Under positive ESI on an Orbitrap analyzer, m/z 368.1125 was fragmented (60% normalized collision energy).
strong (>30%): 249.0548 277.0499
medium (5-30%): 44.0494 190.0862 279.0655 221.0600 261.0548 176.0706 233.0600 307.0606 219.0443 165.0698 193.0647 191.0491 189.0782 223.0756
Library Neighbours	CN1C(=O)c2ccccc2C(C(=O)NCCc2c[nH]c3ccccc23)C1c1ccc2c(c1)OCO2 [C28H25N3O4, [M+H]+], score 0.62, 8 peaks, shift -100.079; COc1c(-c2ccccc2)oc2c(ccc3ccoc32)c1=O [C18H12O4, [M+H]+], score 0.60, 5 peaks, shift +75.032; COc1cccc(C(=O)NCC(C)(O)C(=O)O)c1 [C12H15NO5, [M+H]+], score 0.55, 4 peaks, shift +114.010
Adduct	[M+H]+
Candidate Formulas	C20H17NO6 (-1.0 ppm), C13H22F5NOS2 (-2.9 ppm), C12H22Cl2F3N3O2 (+3.0 ppm), C21H13N5O2 (-4.6 ppm); 54 CHNOPSFCl formulas within 5 ppm
Formula	C20H17NO6
Fragments	279.0655 C17H11O4+; 277.0499 C17H9O4+; 249.0548 C16H9O3+; 190.0862 C11H12NO2+; 44.0494 C2H6N+
Class	Alkaloids and derivatives / Phthalide isoquinolines
Smiles	CN1CCc2cc3c(cc2C1C1OC(=O)c2c1ccc1c2OCO1)OCO3
Name	bicuculline
